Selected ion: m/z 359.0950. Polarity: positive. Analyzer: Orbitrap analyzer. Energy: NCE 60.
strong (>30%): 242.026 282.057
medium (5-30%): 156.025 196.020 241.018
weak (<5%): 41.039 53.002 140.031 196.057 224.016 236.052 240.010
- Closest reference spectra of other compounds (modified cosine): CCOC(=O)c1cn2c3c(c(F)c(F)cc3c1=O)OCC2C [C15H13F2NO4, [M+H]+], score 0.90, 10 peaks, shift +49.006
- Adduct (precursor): [M+H]+
- Exact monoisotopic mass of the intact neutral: 358.0877
- Formula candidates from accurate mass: C17H12F2N4O3 (-0.1 ppm), C21H15N2O2P (+1.7 ppm), C12H13ClF2N8O (+2.3 ppm), C10H18F4O9 (-2.7 ppm); 65 CHNOPSFCl formulas within 5 ppm
- Which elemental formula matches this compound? C17H12F2N4O3
- Structure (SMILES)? CC1COc2c(F)c(F)cc3c(=O)c(C(=O)Nc4ncccn4)cn1c23
